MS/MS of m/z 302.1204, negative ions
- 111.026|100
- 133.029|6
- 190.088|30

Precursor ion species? [M-H]-. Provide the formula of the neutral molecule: C17H18FNO3. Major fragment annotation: 190.088 C11H12NO2-, 133.029 C8H5O2-, 111.026 C6H4FO-. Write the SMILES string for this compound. CC(CNC(=O)Cc1ccccc1O)Oc1ccccc1F. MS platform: Bruker timsTOF Pro 2. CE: 20 eV. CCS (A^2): 172.0.
